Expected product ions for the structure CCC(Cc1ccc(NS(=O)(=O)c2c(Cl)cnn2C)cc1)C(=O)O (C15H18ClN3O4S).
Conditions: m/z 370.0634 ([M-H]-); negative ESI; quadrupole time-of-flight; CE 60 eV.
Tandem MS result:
178.9689 (45) "C4H4ClN2O2S-" | 115.0065 (999) "C4H4ClN2-" | 87.9952 (496) | 72.9716 (82)
Ion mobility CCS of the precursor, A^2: 195.2
